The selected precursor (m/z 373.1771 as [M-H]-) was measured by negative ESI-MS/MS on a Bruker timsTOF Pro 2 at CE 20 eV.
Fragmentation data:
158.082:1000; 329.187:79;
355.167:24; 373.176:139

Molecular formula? C20H26N2O5. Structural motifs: carboxylic acid; amide; lactam; benzene ring. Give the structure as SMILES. Cc1ccc(N2CCC(C(=O)N(CC(=O)O)C3CCOCC3)C2=O)cc1C. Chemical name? 2-{1-[1-(3,4-dimethylphenyl)-2-oxopyrrolidin-3-yl]-N-(oxan-4-yl)formamido}acetic acid.
